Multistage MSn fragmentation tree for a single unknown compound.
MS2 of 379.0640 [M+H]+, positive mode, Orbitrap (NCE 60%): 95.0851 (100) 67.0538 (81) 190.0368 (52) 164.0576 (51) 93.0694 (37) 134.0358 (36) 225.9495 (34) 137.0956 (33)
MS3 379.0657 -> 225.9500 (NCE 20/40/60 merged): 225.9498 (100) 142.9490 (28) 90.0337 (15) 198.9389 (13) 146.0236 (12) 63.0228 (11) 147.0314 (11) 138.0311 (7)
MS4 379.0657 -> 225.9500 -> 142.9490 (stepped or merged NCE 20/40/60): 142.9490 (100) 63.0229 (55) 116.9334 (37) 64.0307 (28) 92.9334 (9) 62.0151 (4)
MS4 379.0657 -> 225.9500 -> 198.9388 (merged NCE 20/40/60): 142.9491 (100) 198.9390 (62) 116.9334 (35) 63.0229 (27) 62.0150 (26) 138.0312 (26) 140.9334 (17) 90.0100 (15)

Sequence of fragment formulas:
C17H20BrN2O3+ -(C9H15NO)-> C8H5BrNO2+ -(C3HNO2)-> C5H4Br+
C17H20BrN2O3+ -(C9H15NO)-> C8H5BrNO2+ -(CHN)-> C7H4BrO2+
Question: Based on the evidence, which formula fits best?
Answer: C17H19BrN2O3
Question: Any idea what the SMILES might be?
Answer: CC12CCCCC1C2C(=O)NN=Cc1cc2c(cc1Br)OCO2
